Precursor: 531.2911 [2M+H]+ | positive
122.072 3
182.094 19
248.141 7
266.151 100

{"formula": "C13H19N3O3", "precursor_ion": "C26H39N6O6+", "fragments": "266.151 C13H20N3O3+, 248.141 C13H18N3O2+, 182.094 C8H12N3O2+", "groups": "ester, methoxy", "smiles": "COC(=O)C1CCn2c(nnc2C2CCCCO2)C1", "name": "methyl 3-(oxan-2-yl)-5H,6H,7H,8H-[1,2,4]triazolo[4,3-a]pyridine-7-carboxylate", "instrument": "Bruker timsTOF Pro 2", "collision_energy": "60 eV", "ccs": "238.1"}
